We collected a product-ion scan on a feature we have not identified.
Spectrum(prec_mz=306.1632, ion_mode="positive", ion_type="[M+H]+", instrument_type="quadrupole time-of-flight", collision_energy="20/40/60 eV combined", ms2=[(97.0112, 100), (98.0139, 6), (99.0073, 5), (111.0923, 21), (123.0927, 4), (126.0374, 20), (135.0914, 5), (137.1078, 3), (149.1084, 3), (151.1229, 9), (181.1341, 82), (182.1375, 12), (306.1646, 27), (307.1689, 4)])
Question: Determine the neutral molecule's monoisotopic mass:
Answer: 305.1562
Question: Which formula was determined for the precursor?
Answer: C16H24N3OS+
Question: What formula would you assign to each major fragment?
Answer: 181.1341 C10H17N2O+, 151.1229 C9H15N2+, 126.0374 C6H8NS+, 111.0923 C6H11N2+, 97.0112 C5H5S+
Question: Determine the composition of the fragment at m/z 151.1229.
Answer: C9H15N2+
Question: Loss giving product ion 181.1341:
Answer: C6H7NS
Question: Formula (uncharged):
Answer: C16H23N3OS
Question: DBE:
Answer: 7
Question: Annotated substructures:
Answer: secondary amine, thiophene, pyrazole
Question: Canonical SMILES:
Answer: Cc1nn(C)c(C)c1C1OCCC1CNCc1ccsc1
